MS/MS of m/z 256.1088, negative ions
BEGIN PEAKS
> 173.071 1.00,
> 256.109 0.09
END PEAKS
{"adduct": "[M-H]-", "candidate_formulas": "C14H15N3O2 (-1.4 ppm), C7H15N9S (-4.0 ppm), C7H12FN9O (+4.6 ppm); 8 CHNOPSFCl formulas within 5 ppm", "formula": "C14H15N3O2", "precursor_ion": "C14H14N3O2-", "fragments": "173.071 C10H9N2O-", "smiles": "Cn1c(=O)ccc2ccc(NC(=O)NC3CC3)cc21", "instrument": "Orbitrap ID-X", "collision_energy": "NCE 15"}
